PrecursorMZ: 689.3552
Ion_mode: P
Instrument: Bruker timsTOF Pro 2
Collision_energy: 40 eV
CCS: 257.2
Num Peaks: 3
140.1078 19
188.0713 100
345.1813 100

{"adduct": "[2M+H]+", "neutral_mass": "344.1736", "precursor_ion": "C38H49N4O8+", "fragments": "345.1813 C19H25N2O4+; 188.0713 C11H10NO2+; 140.1078 C8H14NO+", "formula": "C19H24N2O4", "groups": "carboxylic acid, amide, lactam, benzene ring, piperidine", "smiles": "O=C(O)CCC1CCCCN1C(=O)c1ccc(N2CCCC2=O)cc1"}
